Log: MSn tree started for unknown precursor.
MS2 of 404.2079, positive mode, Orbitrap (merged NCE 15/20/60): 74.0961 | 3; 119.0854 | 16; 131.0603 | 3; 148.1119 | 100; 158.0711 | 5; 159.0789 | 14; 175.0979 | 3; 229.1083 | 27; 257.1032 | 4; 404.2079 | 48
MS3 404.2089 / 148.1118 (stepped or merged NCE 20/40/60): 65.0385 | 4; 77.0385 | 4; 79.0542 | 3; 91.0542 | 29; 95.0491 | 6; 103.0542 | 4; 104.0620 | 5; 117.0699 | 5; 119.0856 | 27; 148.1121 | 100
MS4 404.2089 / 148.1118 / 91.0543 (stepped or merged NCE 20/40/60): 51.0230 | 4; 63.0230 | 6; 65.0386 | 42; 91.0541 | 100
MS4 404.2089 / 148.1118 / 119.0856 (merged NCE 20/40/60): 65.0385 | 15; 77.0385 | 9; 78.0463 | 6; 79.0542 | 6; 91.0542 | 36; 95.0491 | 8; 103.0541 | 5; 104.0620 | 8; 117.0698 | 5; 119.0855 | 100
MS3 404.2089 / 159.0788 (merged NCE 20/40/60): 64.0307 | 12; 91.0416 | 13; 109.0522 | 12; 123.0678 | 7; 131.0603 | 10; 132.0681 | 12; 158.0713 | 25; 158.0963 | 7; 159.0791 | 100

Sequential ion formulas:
C23H26N5O2+, minus C13H12N4O2 gives C10H14N+, minus C3H7N gives C7H7+
C23H26N5O2+, minus C13H12N4O2 gives C10H14N+, minus CH3N gives C9H11+
C23H26N5O2+, minus C14H17N2O2 gives C9H9N3+
State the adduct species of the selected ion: [M+H]+. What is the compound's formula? C23H25N5O2. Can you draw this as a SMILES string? Cc1cc(C)c(N2CC(C(=O)NCc3ccnc(-n4ccnc4)c3)CC2=O)c(C)c1.
